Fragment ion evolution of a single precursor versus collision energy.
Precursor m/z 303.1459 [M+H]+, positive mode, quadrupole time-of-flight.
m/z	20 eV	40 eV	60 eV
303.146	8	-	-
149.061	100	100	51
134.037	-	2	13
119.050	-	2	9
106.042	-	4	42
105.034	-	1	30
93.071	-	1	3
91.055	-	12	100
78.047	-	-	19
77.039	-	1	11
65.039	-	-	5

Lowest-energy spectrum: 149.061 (C9H9O2+) on top. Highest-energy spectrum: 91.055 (C7H7+) on top.
Determine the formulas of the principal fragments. 149.061 C9H9O2+; 134.037 C6H4N3O+; 106.042 C5H4N3+; 105.034 C7H5O+; 91.055 C7H7+; 78.047 C6H6+; 77.039 C6H5+
Which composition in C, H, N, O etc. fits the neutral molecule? C15H18N4O3
Identify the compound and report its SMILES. COc1cc(C)ccc1C(=O)NC1CCOC1c1ncn[nH]1
